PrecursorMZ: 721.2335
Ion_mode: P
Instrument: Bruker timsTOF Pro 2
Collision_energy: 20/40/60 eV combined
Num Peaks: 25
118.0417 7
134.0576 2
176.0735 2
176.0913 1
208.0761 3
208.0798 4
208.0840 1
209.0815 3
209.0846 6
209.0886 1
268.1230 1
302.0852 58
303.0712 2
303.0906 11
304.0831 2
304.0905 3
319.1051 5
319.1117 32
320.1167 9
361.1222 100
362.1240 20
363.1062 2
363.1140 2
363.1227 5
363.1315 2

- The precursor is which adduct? [2M+H]+
- So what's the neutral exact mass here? 360.1144
- what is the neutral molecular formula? C18H20N2O4S
- Identify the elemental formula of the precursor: C36H41N4O8S2+
- Assign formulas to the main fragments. 302.0852 C16H16NO3S+
- Identify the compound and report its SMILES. CCS(=O)(=O)c1ccc(NC(=O)c2ccc(CNC(C)=O)cc2)cc1
